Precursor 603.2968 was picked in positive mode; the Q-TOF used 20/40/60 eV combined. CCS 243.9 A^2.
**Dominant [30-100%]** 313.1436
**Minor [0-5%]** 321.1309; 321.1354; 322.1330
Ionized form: [2M+Na]+
Calculate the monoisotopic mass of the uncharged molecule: 290.1543
Provide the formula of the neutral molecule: C15H19FN4O
